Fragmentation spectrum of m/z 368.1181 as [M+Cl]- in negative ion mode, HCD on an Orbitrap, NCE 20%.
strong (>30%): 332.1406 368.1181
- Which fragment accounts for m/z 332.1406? C17H19FN3O3-
- Which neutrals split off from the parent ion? ClH (hydrogen chloride) to 332.1406
- Which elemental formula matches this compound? C17H20FN3O3
- What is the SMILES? Cc1noc(C2CC(O)C(CNC(=O)Cc3ccc(F)cc3)C2)n1
